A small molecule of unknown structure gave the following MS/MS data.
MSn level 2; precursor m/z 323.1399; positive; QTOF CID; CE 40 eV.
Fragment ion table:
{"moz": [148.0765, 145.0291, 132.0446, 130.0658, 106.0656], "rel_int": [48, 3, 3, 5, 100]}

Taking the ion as [M+H]+, the neutral mass is 323.1399 - 1.0073 = 322.1326 Da.
10 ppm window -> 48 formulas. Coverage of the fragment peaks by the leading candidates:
C16H19FN2O4 -0.8 ppm, 100%
C19H18N2O3 +2.7 ppm, 100%
C13H19N6O2P +5.9 ppm, 100%
C12H15FN8O2 +7.5 ppm, 100%
C16H22N2O3S -7.7 ppm, 100%
Parsimony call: C19H18N2O3 (+2.7 ppm, RDBE 12) beats C16H19FN2O4, which covers the fragments equally but needs more heteroatom kinds.
How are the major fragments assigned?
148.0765 C9H10NO+, loss of C10H9NO2
145.0291 C9H5O2+, loss of C10H14N2O
130.0658 C9H8N+, loss of C10H11NO3
106.0656 C7H8N+, loss of C12H11NO3
Q: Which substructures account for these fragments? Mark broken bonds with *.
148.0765 *Cc1ccccc1NC(C)=O
145.0291 *C(=O)c1cc2ccccc2o1
106.0656 *Cc1ccccc1N*
The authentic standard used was N-[(2-acetamidophenyl)methyl]-N-methyl-1-benzofuran-2-carboxamide, C19H18N2O3, SMILES CC(=O)Nc1ccccc1CN(C)C(=O)c1cc2ccccc2o1.
